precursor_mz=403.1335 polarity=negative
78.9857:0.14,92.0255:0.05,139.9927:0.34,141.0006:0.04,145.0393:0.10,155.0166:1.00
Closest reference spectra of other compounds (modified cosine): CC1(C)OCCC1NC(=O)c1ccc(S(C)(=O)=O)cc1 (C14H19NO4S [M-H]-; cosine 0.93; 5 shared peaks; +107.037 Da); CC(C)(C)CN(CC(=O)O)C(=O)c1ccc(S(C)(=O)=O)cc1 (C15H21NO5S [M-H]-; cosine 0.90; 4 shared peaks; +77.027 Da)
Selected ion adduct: [M+HCOO]-
Which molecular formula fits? C19H22N2O3S
Peak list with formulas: 155.0166 C7H7O2S-; 139.9927 C6H4O2S-; 78.9857 CH3O2S-
Groups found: sulfone, urea, benzene ring
Structure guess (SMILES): CS(=O)(=O)c1ccc(CNC(=O)NC2CC(c3ccccc3)C2)cc1
Which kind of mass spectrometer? Bruker timsTOF Pro 2
Energy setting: 60 eV
CCS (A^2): 206.7
